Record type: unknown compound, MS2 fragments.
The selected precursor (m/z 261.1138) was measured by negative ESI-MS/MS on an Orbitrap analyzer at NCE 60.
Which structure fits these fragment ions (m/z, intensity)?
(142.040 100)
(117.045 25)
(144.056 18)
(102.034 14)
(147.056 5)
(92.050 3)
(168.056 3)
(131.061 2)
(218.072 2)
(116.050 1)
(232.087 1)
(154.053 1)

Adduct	[M-H]-
Precursor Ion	C16H13N4-
Fragments	144.056 C8H6N3-, 142.040 C8H4N3-, 117.045 C7H5N2-, 102.034 C7H4N-
Formula	C16H14N4
Rdbe	12
Smiles	c1cncc(C2CC2Nc2ncnc3ccccc23)c1
